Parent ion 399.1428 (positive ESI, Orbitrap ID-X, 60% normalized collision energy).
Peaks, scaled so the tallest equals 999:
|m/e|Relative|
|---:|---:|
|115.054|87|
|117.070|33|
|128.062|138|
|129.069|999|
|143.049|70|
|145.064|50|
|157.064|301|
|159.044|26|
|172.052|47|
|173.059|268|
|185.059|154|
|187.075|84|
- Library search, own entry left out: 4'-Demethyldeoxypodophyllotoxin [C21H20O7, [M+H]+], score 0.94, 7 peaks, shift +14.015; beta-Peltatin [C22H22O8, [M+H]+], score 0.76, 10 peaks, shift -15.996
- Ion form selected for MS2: [M+H]+
- Neutral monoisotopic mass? 398.1366
- From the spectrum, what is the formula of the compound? C22H22O7
- What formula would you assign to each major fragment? 185.059 C12H9O2+, 173.059 C11H9O2+, 157.064 C11H9O+, 129.069 C10H9+, 128.062 C10H8+
- What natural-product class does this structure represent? Shikimates and Phenylpropanoids / Lignans / Arylnaphthalene and aryltetralin lignans
- Identify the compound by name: Deoxypodophyllotoxin
- 2D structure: COc1cc(C2c3cc4c(cc3CC3COC(=O)C32)OCO4)cc(OC)c1OC
